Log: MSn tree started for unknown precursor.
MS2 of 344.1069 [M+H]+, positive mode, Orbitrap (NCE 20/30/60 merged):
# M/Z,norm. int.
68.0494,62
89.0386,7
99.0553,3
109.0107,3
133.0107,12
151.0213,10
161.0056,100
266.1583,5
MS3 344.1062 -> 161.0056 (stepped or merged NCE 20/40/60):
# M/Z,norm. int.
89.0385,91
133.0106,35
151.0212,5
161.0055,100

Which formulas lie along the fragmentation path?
C17H18N3O3S+ -(C8H13N3O2)-> C9H5OS+
1. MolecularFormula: C17H17N3O3S
2. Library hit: (3R,5R)-1-(1-benzothiophene-3-carbonyl)-5-(5-ethyl-1,3,4-oxadiazol-2-yl)pyrrolidin-3-ol
3. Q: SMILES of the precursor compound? CCc1nnc(C2CC(O)CN2C(=O)c2csc3ccccc23)o1
